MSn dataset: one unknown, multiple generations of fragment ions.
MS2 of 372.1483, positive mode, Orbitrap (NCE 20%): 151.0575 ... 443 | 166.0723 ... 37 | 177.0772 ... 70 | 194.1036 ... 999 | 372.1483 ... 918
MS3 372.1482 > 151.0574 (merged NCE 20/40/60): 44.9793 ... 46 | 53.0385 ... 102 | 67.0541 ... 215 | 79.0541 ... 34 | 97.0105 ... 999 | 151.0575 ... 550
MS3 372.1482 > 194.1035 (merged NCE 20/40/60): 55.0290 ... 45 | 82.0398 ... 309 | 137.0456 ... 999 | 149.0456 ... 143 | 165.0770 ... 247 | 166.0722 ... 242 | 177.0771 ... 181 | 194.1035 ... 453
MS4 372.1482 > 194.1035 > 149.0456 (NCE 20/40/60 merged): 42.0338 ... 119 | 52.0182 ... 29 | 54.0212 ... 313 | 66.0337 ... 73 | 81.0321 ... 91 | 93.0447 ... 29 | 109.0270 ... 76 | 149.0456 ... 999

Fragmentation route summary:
C18H22N5O2S+ -(C9H11N5O2)-> C9H11S+
C18H22N5O2S+ -(C10H10OS)-> C8H12N5O+ -(C2H7N)-> C6H5N4O+
Q: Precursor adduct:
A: [M+H]+
Q: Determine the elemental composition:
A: C18H21N5O2S
Q: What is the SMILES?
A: CCOc1nccn2c(CNC(=O)C3(c4cccs4)CCCC3)nnc12
